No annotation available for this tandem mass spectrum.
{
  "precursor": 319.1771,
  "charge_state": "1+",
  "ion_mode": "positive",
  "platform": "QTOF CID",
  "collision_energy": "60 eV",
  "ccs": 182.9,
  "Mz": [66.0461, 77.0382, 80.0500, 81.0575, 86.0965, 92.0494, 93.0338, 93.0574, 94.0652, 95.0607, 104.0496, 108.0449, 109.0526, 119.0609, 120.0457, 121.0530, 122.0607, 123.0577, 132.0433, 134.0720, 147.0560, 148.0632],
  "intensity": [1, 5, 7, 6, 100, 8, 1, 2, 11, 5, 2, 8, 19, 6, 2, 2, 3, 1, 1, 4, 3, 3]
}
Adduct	[M+H]+
Formula	C16H22N4O3
Smiles	CC(C)N(C)CC(=O)Nc1ccc(OCc2noc(C)n2)cc1
